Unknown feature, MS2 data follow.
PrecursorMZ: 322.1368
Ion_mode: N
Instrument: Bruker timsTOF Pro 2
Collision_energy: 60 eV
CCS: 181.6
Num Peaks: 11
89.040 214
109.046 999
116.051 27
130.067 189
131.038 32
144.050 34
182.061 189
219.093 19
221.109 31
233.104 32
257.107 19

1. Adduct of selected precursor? [M-H]-
2. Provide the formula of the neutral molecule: C19H18FN3O
3. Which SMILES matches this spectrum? Cc1ccc(-n2nc(C)cc2NC(=O)Cc2ccccc2F)cc1
